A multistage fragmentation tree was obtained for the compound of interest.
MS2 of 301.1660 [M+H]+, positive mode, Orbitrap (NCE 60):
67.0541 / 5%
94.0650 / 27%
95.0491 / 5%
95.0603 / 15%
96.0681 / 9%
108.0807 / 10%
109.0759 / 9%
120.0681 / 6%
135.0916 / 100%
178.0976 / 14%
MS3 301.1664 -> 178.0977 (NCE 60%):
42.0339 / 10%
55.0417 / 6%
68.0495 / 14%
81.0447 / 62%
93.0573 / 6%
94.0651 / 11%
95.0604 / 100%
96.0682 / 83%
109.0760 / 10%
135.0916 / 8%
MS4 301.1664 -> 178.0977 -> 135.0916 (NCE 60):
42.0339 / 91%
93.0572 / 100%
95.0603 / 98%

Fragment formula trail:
C16H21N4O2+ -(C7H9NO)-> C9H12N3O+ -(CHNO)-> C8H11N2+
Q: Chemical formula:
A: C16H20N4O2
Q: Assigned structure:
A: c12nn(C)cc1C(NC(=O)Nc1cccc(OC)c1)CCC2
